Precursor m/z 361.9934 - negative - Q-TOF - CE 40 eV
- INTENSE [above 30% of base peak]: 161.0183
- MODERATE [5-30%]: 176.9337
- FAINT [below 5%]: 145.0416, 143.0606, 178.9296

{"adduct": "[M-H]-", "formula": "C16H11Cl2N3OS", "groups": "amide, thioether, benzene ring, pyrimidine, aryl chloride", "smiles": "O=C(CSc1ncnc2ccccc12)Nc1c(Cl)cccc1Cl"}
